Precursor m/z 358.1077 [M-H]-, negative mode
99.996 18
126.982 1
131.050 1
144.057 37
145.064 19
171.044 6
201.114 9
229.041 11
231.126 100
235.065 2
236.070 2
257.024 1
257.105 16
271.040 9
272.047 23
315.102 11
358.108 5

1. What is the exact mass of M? 359.1149
2. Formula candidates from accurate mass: C17H18ClN5O2 (+0.2 ppm), C16H26NO2PS2 (+2.0 ppm), C12H21ClF3N5S (-2.4 ppm), C10H17N9O4S (+7.1 ppm), C12H16ClF2N9 (-9.9 ppm); 87 CHNOPSFCl formulas within 10 ppm
3. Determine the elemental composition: C17H18ClN5O2
4. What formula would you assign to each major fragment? 315.102 C16H16ClN4O-, 271.040 C13H8ClN4O-, 257.105 C13H13N4O2-, 231.126 C12H15N4O-, 201.114 C11H13N4-, 144.057 C8H6N3-, 99.996 C4H3ClN-
5. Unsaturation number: 11
6. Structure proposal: O=C(Nc1ccc2nc(CN3CCOCC3)[nH]c2c1)c1cc(Cl)c[nH]1
7. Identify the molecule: 4-chloro-N-{2-[(morpholin-4-yl)methyl]-1H-1,3-benzodiazol-6-yl}-1H-pyrrole-2-carboxamide
8. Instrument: Bruker timsTOF Pro 2
9. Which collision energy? 40 eV
10. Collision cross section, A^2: 198.5
